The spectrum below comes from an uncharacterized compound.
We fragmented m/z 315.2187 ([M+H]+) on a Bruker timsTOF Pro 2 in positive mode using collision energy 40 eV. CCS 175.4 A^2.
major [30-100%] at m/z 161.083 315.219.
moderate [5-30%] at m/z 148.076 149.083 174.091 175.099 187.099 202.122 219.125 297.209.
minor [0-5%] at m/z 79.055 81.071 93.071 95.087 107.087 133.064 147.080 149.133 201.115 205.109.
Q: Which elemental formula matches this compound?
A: C18H26N4O
Q: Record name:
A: 1-methyl-2-(1-{1-methyl-1H-pyrazolo[3,4-b]pyridin-4-yl}pyrrolidin-2-yl)cyclohexan-1-ol
Q: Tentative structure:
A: Cn1ncc2c(N3CCCC3C3CCCCC3(C)O)ccnc21
